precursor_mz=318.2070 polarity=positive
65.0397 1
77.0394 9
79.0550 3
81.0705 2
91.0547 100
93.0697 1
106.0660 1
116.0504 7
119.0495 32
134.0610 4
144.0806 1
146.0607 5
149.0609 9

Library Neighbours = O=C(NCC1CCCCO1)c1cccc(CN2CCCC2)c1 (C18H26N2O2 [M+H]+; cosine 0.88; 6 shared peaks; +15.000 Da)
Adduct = [M+H]+
Neutral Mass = 317.1991
Candidate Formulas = C16H28FNO4 (-1.6 ppm), C19H27NO3 (+2.0 ppm), C17H29F2NS (+2.7 ppm), C14H25F2N5O (-9.4 ppm), C17H26F3NO (+9.7 ppm); 13 CHNOPSFCl formulas within 10 ppm
Formula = C19H27NO3
Diagnostic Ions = 91.0547 = benzyl/tropylium; 77.0394 = phenyl
Smiles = COCc1ccccc1C(=O)N1CCCC1C1CCCCC1O
Name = 2-{1-[2-(methoxymethyl)benzoyl]pyrrolidin-2-yl}cyclohexan-1-ol
Instrument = Bruker timsTOF Pro 2
Collision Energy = 60 eV
Ccs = 248.8
